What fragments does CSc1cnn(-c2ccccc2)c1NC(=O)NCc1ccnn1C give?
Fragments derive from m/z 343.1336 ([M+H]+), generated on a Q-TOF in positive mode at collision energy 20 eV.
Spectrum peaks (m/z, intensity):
Dominant (30-100%) | 95.061	206.075	343.134
Intermediate (5-30%) | 138.067	159.080	232.054	261.081
Minor (0-5%) | 158.072	246.070	300.128
Ion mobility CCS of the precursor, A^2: 184.6
